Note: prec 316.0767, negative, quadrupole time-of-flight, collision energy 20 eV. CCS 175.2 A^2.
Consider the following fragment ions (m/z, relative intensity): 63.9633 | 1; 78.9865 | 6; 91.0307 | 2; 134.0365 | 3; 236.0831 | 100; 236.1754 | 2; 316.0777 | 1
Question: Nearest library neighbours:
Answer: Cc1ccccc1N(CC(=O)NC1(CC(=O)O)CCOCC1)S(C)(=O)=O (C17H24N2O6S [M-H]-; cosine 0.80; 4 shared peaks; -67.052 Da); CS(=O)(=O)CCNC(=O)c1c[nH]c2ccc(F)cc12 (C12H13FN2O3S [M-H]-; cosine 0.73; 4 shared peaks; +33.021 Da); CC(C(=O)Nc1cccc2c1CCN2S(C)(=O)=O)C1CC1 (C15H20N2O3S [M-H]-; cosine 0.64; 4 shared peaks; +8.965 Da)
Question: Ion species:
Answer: [M-H]-
Question: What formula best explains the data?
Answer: C15H15N3O3S
Question: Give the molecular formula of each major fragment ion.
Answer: 236.0831 C14H10N3O-, 134.0365 C6H4N3O-, 78.9865 CH3O2S-
Question: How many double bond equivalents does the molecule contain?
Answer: 10
Question: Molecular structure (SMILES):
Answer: CS(=O)(=O)CC(NC(=O)c1cc(C#N)c[nH]1)c1ccccc1
